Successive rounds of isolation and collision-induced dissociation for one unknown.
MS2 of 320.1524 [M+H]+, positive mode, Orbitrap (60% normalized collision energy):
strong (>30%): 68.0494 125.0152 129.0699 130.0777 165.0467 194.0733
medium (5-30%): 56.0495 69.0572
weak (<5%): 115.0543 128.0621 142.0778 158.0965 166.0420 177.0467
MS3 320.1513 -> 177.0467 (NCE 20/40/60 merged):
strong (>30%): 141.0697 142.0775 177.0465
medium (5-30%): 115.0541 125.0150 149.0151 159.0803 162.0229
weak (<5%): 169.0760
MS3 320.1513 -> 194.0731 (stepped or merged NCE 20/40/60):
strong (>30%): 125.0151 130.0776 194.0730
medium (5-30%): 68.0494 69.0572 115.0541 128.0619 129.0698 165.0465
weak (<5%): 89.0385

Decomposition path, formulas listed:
C17H23ClN3O+ -(C6H13N3O)-> C11H10Cl+
C17H23ClN3O+ -(C6H10N2O)-> C11H13ClN+
- What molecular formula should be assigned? C17H22ClN3O
- Assigned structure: CC(C)(C)c1nnc(CN2CCCC2c2ccccc2Cl)o1
